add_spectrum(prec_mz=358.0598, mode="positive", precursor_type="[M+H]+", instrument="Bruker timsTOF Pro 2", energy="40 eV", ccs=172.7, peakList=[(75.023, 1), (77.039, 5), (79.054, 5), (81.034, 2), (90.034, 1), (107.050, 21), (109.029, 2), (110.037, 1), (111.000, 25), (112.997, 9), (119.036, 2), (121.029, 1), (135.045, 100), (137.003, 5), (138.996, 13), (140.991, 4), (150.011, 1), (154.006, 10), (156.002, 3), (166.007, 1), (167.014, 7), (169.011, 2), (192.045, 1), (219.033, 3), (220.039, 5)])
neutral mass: 357.0516
precursor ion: C17H13ClN3O4+
fragments: 135.045 C8H7O2+, 111.000 C6H4Cl+, 107.050 C7H7O+
diagnostic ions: 77.039 = phenyl
formula: C17H12ClN3O4
rdbe: 13
groups: amide; benzene ring; aryl chloride
smiles: O=C(Nc1nonc1-c1ccc(Cl)cc1)C1COc2ccccc2O1
